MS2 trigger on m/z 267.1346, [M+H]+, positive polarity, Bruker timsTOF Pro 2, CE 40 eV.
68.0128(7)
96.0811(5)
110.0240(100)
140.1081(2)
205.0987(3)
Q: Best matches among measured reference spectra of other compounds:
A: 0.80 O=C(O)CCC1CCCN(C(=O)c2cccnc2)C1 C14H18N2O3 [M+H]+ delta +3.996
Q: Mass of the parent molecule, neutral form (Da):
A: 266.1267
Q: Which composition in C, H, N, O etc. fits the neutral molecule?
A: C13H18N2O4
Q: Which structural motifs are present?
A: carboxylic acid; amide; piperidine
Q: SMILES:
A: Cc1ocnc1C(=O)N1CCCC(CCC(=O)O)C1
